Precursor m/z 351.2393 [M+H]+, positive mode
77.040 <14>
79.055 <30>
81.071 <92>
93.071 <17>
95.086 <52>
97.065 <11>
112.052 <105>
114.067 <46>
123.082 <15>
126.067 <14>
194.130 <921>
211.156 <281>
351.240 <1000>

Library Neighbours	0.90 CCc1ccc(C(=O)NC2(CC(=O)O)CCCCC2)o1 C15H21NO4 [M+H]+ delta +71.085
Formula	C18H30N4O3
Precursor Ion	C18H31N4O3+
Fragments	211.156 C10H19N4O+, 194.130 C10H16N3O+, 112.052 C4H6N3O+
Smiles	O1CCC(CCC(=O)NC2CCCCC2Cc2n[nH]c(=O)n2C)CC1
Instrument	Bruker timsTOF Pro 2
Collision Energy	20/40/60 eV combined
Ccs	194.2
